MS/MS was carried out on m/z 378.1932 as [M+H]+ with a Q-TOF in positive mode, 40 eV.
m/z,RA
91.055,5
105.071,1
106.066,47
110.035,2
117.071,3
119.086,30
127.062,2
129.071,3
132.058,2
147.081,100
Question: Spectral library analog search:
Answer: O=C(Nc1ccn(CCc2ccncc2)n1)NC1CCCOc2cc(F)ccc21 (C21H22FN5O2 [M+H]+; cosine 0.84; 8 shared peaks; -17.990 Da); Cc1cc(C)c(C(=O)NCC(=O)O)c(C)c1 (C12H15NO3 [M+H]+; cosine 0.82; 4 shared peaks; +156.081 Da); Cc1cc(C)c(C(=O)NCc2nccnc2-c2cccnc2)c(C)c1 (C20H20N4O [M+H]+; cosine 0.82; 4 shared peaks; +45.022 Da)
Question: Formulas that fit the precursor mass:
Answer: C21H23N5O2 (+2.0 ppm), C18H27ClF3N3 (+3.6 ppm), C16H24ClN9 (+4.3 ppm), C26H23N3 (-8.7 ppm); 60 CHNOPSFCl formulas within 10 ppm
Question: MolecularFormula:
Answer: C21H23N5O2
Question: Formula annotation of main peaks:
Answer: 147.081 C10H11O+; 119.086 C9H11+; 106.066 C7H8N+
Question: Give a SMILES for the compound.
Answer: Cc1cccc2c1OCCC2NC(=O)Nc1ccn(CCc2ccncc2)n1
